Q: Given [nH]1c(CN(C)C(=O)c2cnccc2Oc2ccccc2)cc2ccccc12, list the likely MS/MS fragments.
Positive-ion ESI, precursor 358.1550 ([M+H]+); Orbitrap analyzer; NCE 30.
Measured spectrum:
{"msms": [[130.065, 100.0, "C9H8N+"], [229.097, 48.4, "C13H13N2O2+"], [264.113, 21.6, "C16H14N3O+"], [198.055, 13.0, "C12H8NO2+"], [358.155, 5.9, "C22H20N3O2+"], [233.071, 3.1, "C15H9N2O+"]]}
